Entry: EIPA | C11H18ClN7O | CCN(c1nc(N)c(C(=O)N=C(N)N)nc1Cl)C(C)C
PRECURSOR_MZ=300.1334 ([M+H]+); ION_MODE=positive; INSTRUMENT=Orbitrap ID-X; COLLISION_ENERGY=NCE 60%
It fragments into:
peak_mz = 217.0494; 199.0386; 189.0543; 171.0688; 135.0666; 129.0214; 102.0104; 100.9901
I = 10; 10; 11; 7; 4; 100; 4; 21
